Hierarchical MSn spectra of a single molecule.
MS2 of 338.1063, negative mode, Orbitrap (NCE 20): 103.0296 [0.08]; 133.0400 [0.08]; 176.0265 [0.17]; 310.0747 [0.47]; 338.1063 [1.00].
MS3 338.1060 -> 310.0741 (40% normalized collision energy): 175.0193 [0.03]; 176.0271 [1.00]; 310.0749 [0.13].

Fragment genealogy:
C19H17ClN3O- -(C2H4)-> C17H13ClN3O-
Precursor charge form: [M-H]-
Best-fit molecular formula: C19H18ClN3O
Give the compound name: 4-(4-CHLOROPHENYL)-1-ETHYL-N-[(PYRIDIN-3-YL)METHYL]-1H-PYRROLE-2-CARBOXAMIDE
Any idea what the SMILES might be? CCn1cc(-c2ccc(Cl)cc2)cc1C(=O)NCc1cccnc1
